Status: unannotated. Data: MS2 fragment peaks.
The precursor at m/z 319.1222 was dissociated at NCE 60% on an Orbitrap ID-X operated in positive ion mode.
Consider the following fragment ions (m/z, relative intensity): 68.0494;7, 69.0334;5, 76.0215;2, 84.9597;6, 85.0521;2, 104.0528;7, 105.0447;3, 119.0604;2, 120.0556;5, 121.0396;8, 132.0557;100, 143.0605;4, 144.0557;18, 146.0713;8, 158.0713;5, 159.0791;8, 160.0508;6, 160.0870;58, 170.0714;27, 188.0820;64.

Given [M+H]+, one obtains M = 319.1222 - 1.0073 = 318.1149 Da.
With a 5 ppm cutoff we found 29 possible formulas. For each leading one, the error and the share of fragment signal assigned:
C15H18N4O2S -0.4 ppm, 98%
C13H12F2N8 -1.2 ppm, 71%
C10H19ClN8S +2.3 ppm, 78%
C12H19FN4O3S -4.0 ppm, 62%
C10H13F3N8O -4.8 ppm, 88%
The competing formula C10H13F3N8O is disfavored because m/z 104.0528, explained by C15H18N4O2S as C4H10NS+, is not a subformula ion of it.
With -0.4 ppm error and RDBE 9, C15H18N4O2S fits the fragments better than the alternatives.
Peak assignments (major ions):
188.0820 C10H10N3O+, loss of C5H9NOS
170.0714 C10H8N3+, loss of C5H11NO2S
160.0870 C9H10N3+, loss of C6H9NO2S
159.0791 C9H9N3+, loss of C6H10NO2S
146.0713 C8H8N3+, loss of C7H11NO2S
144.0557 C8H6N3+, loss of C7H13NO2S
132.0557 C7H6N3+, loss of C8H13NO2S
121.0396 C6H5N2O+, loss of C9H14N2OS
104.0528 C4H10NS+, loss of C11H9N3O2
Identification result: 6-[2-(Thiomorpholine-4-carbonyl)morpholin-4-yl]pyridine-2-carbonitrile (C15H18N4O2S) with SMILES N#Cc1cccc(N2CCOC(C(=O)N3CCSCC3)C2)n1.
